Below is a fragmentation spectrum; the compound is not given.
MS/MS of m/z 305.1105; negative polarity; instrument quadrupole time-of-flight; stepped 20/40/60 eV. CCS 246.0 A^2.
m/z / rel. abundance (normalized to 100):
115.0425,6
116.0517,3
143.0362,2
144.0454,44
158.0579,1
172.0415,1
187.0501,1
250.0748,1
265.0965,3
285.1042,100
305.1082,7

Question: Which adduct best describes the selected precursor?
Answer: [M-H]-
Question: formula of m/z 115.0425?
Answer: C8H5N-
Question: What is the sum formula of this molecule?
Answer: C16H16F2N2O2
Question: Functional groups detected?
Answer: amide; benzene ring; pyridine; piperidine
Question: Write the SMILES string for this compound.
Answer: CC1CCC(F)(F)CN1C(=O)c1cc2ccccc2c(=O)[nH]1
